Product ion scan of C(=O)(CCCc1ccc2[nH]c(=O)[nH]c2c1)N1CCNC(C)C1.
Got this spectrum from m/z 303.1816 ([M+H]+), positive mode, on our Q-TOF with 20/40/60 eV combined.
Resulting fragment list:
mz,intensity
84.081,8
101.108,100
134.047,4
143.071,7
147.056,63
157.076,4
161.071,14
175.087,6
185.071,15
203.082,49
246.124,4
303.183,34
